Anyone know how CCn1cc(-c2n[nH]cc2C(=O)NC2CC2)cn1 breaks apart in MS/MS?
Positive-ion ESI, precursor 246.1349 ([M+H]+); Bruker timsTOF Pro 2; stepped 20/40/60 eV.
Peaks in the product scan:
m/z 246.135 [37], 189.078 [100], 162.067 [15], 161.046 [36], 143.035 [8], 134.072 [8], 134.035 [21], 106.040 [12]
CCS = 159.5
